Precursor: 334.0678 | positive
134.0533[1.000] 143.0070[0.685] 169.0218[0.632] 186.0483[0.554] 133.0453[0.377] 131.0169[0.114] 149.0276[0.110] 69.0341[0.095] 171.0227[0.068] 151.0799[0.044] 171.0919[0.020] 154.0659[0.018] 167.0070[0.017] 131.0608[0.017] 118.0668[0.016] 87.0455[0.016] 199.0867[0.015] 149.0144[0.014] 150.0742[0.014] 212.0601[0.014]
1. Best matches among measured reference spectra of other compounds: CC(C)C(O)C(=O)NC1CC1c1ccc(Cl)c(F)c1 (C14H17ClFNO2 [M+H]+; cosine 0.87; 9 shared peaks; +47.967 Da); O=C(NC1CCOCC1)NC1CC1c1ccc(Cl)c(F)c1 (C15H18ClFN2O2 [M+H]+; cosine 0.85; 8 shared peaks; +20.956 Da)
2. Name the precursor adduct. [M+H]+
3. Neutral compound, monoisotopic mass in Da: 333.0602
4. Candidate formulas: C14H17ClFNO3S (+1.1 ppm), C10H10F3N7OS (-4.3 ppm), C19H11NO5 (-9.6 ppm); 90 CHNOPSFCl formulas within 10 ppm
5. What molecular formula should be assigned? C14H17ClFNO3S
6. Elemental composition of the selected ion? C14H18ClFNO3S+
7. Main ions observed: 169.0218 C9H7ClF+, 143.0070 C7H5ClF+, 134.0533 C9H7F+
8. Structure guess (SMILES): CC(CS(C)(=O)=O)C(=O)NC1CC1c1ccc(Cl)c(F)c1
9. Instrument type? Bruker timsTOF Pro 2
10. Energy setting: 40 eV
11. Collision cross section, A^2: 180.9
